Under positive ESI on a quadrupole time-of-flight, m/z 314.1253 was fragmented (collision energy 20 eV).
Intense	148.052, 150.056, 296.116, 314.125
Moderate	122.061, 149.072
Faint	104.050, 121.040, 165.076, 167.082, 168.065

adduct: [M+H]+
candidate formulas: C15H15N5O3 (+1.7 ppm), C14H20ClN3O3 (-4.1 ppm), C11H23NO7S (-4.8 ppm), C9H17F2N5O5 (-5.6 ppm), C10H15F4N5O2 (+5.9 ppm); 37 CHNOPSFCl formulas within 10 ppm
formula: C15H15N5O3
fragments: 296.116 C15H14N5O2+; 150.056 C8H8NO2+; 149.072 C8H9N2O+; 148.052 C7H6N3O+; 122.061 C7H8NO+
smiles: CCOc1cccnc1C(=O)NCc1nc(-c2ccco2)n[nH]1
name: 3-ethoxy-N-{[3-(furan-2-yl)-1H-1,2,4-triazol-5-yl]methyl}pyridine-2-carboxamide
